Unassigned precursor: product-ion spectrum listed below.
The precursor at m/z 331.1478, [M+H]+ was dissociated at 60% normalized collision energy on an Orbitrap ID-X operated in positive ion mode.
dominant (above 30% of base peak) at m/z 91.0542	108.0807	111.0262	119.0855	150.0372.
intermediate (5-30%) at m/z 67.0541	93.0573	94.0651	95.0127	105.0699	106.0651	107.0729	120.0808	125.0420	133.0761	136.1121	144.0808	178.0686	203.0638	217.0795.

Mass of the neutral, [M+H]+ basis: 331.1478 - 1.0073 = 330.1405 Da
Neutral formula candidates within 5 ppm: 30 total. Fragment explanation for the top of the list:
C18H22N2O2S +1.0 ppm, 100%
C10H18N8O5 +1.5 ppm, 91%
C15H23FN2O3S -2.5 ppm, 91%
Looks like C18H22N2O2S is the answer: fragments fit, +1.0 ppm, RDBE 9.
Given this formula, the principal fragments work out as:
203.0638 C11H11N2S+, loss of C7H12O2
150.0372 C8H8NS+, loss of C10H15NO2
108.0807 C7H10N+, loss of C11H13NO2S
93.0573 C6H7N+, loss of C12H16NO2S
91.0542 C7H7+, loss of C11H16N2O2S
For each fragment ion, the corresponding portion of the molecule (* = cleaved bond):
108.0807 *Nc1ccc(C)cc1
93.0573 *Nc1ccc(*)cc1
91.0542 *c1ccc(C)cc1
Identified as C1(C)(c2csc(Nc3ccc(C)cc3)n2)CC(CCC)C(=O)O1 (molecular formula C18H22N2O2S).
What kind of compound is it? Benzene and substituted derivatives / Aniline and substituted anilines
